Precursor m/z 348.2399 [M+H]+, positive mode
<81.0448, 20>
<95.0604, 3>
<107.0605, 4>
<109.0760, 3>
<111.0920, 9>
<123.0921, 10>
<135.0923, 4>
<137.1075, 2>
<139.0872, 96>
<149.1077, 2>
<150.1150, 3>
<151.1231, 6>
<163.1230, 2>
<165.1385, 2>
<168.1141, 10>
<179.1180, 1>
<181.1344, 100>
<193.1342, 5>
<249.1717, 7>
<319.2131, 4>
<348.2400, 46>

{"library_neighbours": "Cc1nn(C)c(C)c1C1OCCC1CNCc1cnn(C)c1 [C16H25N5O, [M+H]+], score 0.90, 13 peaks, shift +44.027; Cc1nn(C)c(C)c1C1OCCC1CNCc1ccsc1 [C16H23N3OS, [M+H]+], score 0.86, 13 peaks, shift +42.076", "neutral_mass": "347.2321", "formula": "C18H29N5O2", "fragments": "193.1342 C11H17N2O+; 181.1344 C10H17N2O+; 168.1141 C8H14N3O+; 151.1231 C9H15N2+; 139.0872 C7H11N2O+; 123.0921 C7H11N2+; 111.0920 C6H11N2+; 81.0448 C4H5N2+", "smiles": "COCCn1cc(CNCC2CCOC2c2c(C)nn(C)c2C)cn1", "instrument": "Bruker timsTOF Pro 2", "collision_energy": "20/40/60 eV combined", "ccs": "172.8"}
